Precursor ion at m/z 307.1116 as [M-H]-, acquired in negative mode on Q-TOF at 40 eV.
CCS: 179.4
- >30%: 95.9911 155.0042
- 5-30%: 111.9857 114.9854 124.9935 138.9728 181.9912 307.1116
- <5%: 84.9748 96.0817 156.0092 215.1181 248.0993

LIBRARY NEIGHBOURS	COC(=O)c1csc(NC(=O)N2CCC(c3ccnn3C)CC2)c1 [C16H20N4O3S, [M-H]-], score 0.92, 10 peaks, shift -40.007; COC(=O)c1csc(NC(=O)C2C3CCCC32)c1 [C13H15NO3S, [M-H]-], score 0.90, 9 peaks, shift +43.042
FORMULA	C15H20N2O3S
FRAGMENTS	155.0042 C6H5NO2S-, 124.9935 C5H3NOS-, 95.9911 C4H2NS-
SMILES	c1sc(NC(=O)N2CCCC2C2CCC2)cc1C(=O)OC
